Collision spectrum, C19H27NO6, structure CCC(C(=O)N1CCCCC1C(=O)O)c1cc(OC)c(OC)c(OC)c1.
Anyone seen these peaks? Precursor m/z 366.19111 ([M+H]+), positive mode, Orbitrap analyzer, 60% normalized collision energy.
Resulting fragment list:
intense [30-100%]: 84.08028	181.08550	178.09840	194.09341	209.11696	130.08577
moderate [5-30%]: 168.07761	179.06993	166.06209	163.07491	151.07483	177.09056	162.06703	153.05408	165.05437	147.04341	121.06430	147.07996	135.07988
